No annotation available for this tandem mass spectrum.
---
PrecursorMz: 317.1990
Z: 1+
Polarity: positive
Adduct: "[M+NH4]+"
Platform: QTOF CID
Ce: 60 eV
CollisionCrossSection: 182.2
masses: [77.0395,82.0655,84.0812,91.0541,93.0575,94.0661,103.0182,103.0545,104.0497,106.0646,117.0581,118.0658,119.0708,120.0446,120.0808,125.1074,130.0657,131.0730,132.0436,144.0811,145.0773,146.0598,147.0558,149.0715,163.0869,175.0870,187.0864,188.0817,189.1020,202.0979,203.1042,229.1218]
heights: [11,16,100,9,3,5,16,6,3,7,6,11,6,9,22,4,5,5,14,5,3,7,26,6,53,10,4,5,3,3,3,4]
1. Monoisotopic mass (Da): 299.1667
2. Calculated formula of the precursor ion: C14H29N4O2S+
3. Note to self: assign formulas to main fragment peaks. 120.0808 C8H10N+; 118.0658 C8H8N+; 106.0646 C7H8N+; 84.0812 C5H10N+; 82.0655 C5H8N+
4. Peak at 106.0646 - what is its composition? C7H8N+
5. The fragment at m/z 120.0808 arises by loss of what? C6H19N3O2S
6. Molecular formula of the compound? C14H25N3O2S
7. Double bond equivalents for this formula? 4
8. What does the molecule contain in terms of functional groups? tertiary amine; pyrazole
9. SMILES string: CC1CCN(Cc2c[nH]nc2C(C)(C)C)CCS1(=O)=O
